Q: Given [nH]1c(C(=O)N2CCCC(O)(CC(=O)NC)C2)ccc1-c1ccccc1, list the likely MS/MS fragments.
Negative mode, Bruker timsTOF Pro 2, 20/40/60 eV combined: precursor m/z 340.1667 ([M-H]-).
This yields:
141.0588;8 = C10H7N-
142.0664;23 = C10H8N-
169.0529;2 = C11H7NO-
170.0608;5 = C11H8NO-
265.1350;3 = C17H17N2O-
267.1141;100 = C16H15N2O2-
291.1147;8 = C18H15N2O2-
322.1564;14 = C19H20N3O2-
340.1673;29 = C19H22N3O3-
